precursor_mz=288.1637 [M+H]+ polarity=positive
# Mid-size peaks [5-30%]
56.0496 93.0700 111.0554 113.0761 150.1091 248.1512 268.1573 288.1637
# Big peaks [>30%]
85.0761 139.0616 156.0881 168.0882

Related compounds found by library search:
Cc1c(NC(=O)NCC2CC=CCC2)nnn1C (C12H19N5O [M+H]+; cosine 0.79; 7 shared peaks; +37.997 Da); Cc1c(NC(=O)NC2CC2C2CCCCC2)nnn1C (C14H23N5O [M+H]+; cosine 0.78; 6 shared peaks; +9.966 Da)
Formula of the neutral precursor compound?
C12H19F2N5O
Precursor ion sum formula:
C12H20F2N5O+
NEUTRAL_LOSSES:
FH (hydrogen fluoride) to 268.1573
Name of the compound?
1-[(2,2-difluorocyclohexyl)methyl]-3-(1,5-dimethyl-1H-1,2,3-triazol-4-yl)urea
Proposed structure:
Cc1c(NC(=O)NCC2CCCCC2(F)F)nnn1C
Instrument:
Orbitrap ID-X
CE:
NCE 30%
